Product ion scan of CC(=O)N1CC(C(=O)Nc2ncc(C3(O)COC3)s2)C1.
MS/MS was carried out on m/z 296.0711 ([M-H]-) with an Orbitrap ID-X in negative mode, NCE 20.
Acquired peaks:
153.0122(6) / 224.0495(8) / 266.0602(21) / 296.0711(100)
